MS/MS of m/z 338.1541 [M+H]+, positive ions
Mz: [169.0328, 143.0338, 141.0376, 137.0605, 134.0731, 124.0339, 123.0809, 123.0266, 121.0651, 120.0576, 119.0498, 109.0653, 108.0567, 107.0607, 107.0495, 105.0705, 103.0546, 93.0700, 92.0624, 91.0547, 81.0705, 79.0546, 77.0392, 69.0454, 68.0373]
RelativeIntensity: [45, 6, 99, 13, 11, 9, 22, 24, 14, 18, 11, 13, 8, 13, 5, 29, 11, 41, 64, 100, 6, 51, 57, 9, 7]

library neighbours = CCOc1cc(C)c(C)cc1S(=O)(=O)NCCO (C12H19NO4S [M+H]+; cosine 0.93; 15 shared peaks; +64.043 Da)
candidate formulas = C10H22F3N3O6 (+2.2 ppm), C16H23N3O3S (+2.4 ppm), C14H25FNO5P (+4.1 ppm), C13H21F2N3O5 (+5.6 ppm), C18H21F2NO3 (-6.3 ppm); 47 CHNOPSFCl formulas within 10 ppm
formula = C16H23N3O3S
fragments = 169.0328 C8H9O2S+; 141.0376 C7H9OS+; 123.0266 C7H7S+; 105.0705 C8H9+; 93.0700 C7H9+; 92.0624 C7H8+; 91.0547 C7H7+; 77.0392 C6H5+
diagnostic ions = 77.0392 = phenyl
groups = sulfonamide; benzene ring; imidazole
smiles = CCOc1cc(C)c(C)cc1S(=O)(=O)NCCCn1ccnc1
name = 2-ethoxy-N-[3-(1H-imidazol-1-yl)propyl]-4,5-dimethylbenzene-1-sulfonamide
instrument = Bruker timsTOF Pro 2
collision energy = 60 eV
ccs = 180.7
